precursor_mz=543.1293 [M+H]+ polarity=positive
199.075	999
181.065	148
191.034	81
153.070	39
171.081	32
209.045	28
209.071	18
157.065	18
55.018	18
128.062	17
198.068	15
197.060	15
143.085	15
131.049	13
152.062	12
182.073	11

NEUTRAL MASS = 542.1213
CANDIDATE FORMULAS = C30H22O10 (+1.3 ppm), C27H27Cl2F3O4 (-3.4 ppm), C18H29Cl2F4N4O4P (-3.6 ppm), C26H22Cl2F2N6O (+3.7 ppm), C13H23ClF4N10O5S (+4.1 ppm); 344 CHNOPSFCl formulas within 5 ppm
FORMULA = C30H22O10
FRAGMENTS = 199.075 C13H11O2+, 191.034 C10H7O4+, 181.065 C13H9O+, 171.081 C12H11O+, 153.070 C12H9+
NAME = Chamaechromone
SMILES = O=C(c1c(O)cc(O)cc1O)C(c1coc2cc(O)cc(O)c2c1=O)C(c1ccc(O)cc1)c1ccc(O)cc1
MAIN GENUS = Stellera
INSTRUMENT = Orbitrap ID-X
COLLISION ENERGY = NCE 60
